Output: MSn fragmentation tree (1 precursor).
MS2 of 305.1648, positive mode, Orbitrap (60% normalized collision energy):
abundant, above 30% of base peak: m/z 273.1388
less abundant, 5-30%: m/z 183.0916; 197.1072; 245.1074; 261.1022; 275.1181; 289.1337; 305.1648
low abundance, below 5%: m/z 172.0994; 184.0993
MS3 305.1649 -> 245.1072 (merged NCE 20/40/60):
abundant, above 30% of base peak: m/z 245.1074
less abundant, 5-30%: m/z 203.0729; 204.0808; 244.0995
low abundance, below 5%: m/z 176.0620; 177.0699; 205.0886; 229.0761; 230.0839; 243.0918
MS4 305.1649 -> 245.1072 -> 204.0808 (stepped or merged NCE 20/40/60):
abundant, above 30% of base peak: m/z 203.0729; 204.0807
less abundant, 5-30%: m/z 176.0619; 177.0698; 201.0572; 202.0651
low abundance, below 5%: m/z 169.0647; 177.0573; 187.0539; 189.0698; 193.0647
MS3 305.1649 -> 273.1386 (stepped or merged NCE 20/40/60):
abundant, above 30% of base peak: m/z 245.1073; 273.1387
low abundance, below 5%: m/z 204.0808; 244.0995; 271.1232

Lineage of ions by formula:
C20H21N2O+ -(C3H8O)-> C17H13N2+ -(C2H3N)-> C15H10N+
C20H21N2O+ -(CH4O)-> C19H17N2+
Adduct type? [M+H]+
Molecular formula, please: C20H20N2O
Molecular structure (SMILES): COc1ccccc1Nc1c2c(nc3ccccc13)CCCC2
What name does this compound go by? N-(2-methoxyphenyl)-1,2,3,4-tetrahydroacridin-9-amine
